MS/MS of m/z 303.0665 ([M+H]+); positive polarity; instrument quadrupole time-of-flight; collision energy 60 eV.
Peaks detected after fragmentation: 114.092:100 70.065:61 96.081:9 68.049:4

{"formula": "C13H16Cl2N2O2", "smiles": "O=C(Nc1cc(Cl)cc(Cl)c1)C1CCCN1CCO"}
